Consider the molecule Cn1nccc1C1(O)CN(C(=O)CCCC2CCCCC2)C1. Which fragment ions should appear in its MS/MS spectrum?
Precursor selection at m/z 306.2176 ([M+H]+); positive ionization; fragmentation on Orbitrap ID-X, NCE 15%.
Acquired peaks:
pk 125.0708 6 = C6H9N2O+ / pk 136.0868 16 = C7H10N3+ / pk 154.0974 9 = C7H12N3O+ / pk 288.2072 3 = C17H26N3O+ / pk 306.2176 100 = C17H28N3O2+
